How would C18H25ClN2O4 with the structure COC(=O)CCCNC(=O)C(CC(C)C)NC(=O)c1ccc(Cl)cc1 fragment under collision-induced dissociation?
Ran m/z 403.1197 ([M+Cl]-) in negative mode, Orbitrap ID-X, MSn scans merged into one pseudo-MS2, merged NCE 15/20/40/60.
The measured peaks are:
mz_values = np.array([84.045, 111.000, 149.003, 150.011, 206.073, 250.063, 367.141, 403.116])
intensity_values = np.array([0.27, 0.13, 0.10, 0.13, 0.08, 1.00, 0.22, 0.13])
